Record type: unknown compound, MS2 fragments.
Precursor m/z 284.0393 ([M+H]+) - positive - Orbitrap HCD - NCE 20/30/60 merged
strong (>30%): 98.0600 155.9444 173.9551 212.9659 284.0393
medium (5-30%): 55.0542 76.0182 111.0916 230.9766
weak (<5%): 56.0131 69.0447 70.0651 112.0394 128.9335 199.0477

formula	C11H14BrN3O
smiles	c1cc(Br)cnc1N(C)C(=O)N1CCCC1
